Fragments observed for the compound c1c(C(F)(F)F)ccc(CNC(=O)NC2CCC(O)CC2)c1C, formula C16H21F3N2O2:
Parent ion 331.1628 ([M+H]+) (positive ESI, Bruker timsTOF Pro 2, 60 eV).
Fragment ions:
mz,intensity,formula
79.055,5,
81.070,7,C6H9+
109.045,5,
123.061,7,
127.036,10,
133.045,56,
153.052,21,
173.058,100,C9H8F3+
